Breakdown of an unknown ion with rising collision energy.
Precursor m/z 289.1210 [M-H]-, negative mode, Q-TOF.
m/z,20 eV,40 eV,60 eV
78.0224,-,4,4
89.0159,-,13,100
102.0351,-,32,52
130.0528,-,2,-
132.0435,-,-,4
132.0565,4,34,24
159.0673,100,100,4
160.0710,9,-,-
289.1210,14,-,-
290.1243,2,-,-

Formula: C16H14N6
Smiles: N#Cc1ccc(CNc2ccc3nnc(C4CC4)n3n2)cc1
